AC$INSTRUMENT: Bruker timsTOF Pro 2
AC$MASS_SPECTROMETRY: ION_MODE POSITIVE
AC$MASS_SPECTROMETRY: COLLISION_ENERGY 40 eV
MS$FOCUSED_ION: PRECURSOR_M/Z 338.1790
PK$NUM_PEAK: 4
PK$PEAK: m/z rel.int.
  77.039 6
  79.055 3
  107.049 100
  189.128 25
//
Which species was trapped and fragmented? [M+H]+. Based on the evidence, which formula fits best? C18H27NO3S. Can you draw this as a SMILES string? O=S1(=O)CCCC(NCc2cccc(OC3CCCCC3)c2)C1.
